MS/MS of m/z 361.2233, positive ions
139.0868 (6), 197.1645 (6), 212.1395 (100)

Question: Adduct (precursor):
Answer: [M+H]+
Question: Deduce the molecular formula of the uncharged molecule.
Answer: C19H28N4O3
Question: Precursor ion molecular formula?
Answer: C19H29N4O3+
Question: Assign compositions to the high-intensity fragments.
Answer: 212.1395 C10H18N3O2+, 139.0868 C7H11N2O+
Question: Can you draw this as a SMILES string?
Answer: COc1cccc2c1CN(C(=O)NC1CCN(CC(=O)N(C)C)CC1)C2
Question: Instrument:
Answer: Orbitrap ID-X
Question: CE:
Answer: NCE 20
